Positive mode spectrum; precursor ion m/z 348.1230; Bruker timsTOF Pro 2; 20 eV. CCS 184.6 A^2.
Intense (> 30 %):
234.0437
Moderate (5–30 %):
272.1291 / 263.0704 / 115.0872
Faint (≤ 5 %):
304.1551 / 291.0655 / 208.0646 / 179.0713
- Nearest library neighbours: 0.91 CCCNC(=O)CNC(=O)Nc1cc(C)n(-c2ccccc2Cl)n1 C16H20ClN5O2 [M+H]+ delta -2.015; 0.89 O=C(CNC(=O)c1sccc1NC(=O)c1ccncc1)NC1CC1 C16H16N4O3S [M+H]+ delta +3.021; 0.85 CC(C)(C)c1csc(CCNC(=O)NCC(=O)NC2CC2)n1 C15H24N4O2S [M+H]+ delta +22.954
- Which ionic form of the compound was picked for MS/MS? [M+H]+
- Neutral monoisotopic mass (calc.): 347.1149
- Provide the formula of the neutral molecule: C16H18ClN5O2
- Elemental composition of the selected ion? C16H19ClN5O2+
- Which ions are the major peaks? 291.0655 C13H12ClN4O2+; 263.0704 C12H12ClN4O+; 234.0437 C11H9ClN3O+; 115.0872 C5H11N2O+
- What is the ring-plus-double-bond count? 10
- Identify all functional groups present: amide, urea, benzene ring, pyrazole, aryl chloride
- Structure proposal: C=CCNC(=O)CNC(=O)Nc1nn(-c2ccccc2Cl)cc1C
- Identity: 2-({[1-(2-chlorophenyl)-4-methyl-1H-pyrazol-3-yl]carbamoyl}amino)-N-(prop-2-en-1-yl)acetamide
